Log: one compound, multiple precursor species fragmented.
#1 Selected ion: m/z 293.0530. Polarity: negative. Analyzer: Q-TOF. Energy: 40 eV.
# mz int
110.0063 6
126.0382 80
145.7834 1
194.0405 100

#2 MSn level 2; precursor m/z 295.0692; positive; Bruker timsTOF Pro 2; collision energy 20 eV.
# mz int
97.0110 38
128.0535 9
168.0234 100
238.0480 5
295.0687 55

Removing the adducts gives 294.0603 from 293.0530 as [M-H]-; 294.0619 from 295.0692 as [M+H]+.
FORMULA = C12H14N4OS2
FRAGMENTS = from the [M+H]+ precursor, 168.0234 C6H6N3OS+; 128.0535 C6H10NS+; 97.0110 C5H5S+
SMILES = CN(Cc1cccs1)C(=O)Nc1nnc(C2CC2)s1
NAME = 1-(5-cyclopropyl-1,3,4-thiadiazol-2-yl)-3-methyl-3-[(thiophen-2-yl)methyl]urea
